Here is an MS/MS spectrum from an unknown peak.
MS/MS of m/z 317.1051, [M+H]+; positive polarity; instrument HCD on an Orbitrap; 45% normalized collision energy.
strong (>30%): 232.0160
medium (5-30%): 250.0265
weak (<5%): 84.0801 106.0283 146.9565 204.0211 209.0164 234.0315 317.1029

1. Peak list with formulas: 232.0160 C12H7ClNO2+; 204.0211 C11H7ClNO+
2. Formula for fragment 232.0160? C12H7ClNO2+
3. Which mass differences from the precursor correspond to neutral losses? C5H11N (piperidine) to 232.0160
4. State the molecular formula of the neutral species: C17H17ClN2O2
5. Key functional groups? amide; benzene ring; pyridine; piperidine; aryl chloride
6. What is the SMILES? O=C(c1cccnc1Oc1ccccc1Cl)N1CCCCC1
